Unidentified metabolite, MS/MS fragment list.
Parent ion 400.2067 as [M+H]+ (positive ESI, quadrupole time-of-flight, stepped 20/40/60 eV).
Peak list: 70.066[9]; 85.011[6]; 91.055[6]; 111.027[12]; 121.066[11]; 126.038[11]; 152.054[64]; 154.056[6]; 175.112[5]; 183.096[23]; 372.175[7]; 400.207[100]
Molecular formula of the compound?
C22H29N3O2S
Total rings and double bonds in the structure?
10
Report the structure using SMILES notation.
COc1ccccc1C1(CNC(=O)N(C)C2CCCc3nc(C)sc32)CCC1
